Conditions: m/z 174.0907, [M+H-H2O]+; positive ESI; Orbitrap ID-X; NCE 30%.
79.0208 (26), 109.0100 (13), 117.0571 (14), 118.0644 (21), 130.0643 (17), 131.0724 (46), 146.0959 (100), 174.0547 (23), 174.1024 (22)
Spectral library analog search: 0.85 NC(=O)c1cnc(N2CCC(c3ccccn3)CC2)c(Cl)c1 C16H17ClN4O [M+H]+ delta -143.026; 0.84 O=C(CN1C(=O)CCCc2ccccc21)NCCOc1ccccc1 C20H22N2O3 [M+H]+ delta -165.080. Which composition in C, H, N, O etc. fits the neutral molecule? C11H13NO2. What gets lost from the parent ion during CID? CO (carbon monoxide) to 146.0959. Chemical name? 1-methyl-1,2,3,4-tetrahydroquinoline-3-carboxylic acid. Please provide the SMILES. CN1CC(C(=O)O)Cc2ccccc21.
